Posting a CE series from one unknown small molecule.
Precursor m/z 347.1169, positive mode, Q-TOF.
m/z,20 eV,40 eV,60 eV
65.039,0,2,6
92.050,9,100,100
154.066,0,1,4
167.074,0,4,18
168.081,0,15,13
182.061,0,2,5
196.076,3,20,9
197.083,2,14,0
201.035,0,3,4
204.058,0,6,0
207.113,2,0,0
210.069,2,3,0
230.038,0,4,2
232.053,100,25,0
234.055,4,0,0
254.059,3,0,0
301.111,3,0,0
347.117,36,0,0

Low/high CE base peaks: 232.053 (C13H11ClNO+) / 92.050 (C6H6N+).
{"adduct": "[M+H]+", "formula": "C18H19ClN2O3", "smiles": "c1cc(Cl)cc(CN2CCCC2C(=O)O)c1OCc1cccnc1"}
